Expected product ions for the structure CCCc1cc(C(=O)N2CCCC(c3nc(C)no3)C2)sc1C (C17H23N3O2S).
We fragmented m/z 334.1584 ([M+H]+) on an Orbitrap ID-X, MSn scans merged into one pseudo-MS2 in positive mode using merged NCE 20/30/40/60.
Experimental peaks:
[53.0386=3 [C4H5+] 58.9950=5 66.0464=5 [C5H6+] 67.0542=4 [C5H7+] 70.9950=3 79.0542=5 91.0542=8 95.0491=5 [C6H7O+] 95.0855=2 97.0106=3 [C5H5S+] 105.0698=3 109.0106=2 [C6H5S+] 110.0185=18 [C6H6S+] 111.0262=4 [C6H7S+] 138.0134=6 [C7H6OS+] 139.0212=4 [C7H7OS+] 167.0525=100 [C9H11OS+] 194.0924=4 [C9H12N3O2+] 334.1587=2 [C17H24N3O2S+]]
